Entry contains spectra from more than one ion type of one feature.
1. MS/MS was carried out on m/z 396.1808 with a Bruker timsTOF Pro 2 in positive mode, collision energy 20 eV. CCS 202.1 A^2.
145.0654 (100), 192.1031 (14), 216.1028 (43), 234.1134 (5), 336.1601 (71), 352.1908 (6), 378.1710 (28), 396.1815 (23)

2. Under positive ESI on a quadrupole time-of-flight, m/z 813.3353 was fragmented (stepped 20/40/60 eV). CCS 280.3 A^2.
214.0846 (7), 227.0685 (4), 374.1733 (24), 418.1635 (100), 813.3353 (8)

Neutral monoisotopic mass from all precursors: 395.1735 from 396.1808 as [M+H]+, 395.1730 from 813.3353 as [2M+Na]+.
{"formula": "C23H25NO5", "fragments": "from the [2M+Na]+ precursor, 418.1635 C23H25NNaO5+, 374.1733 C22H25NNaO3+, 227.0685 C12H12NaO3+, 214.0846 C11H13NNaO2+", "smiles": "C1Cc2ccc(C(=O)N3CCc4cc(OC)c(OC)cc4C3CC(=O)O)cc2C1"}
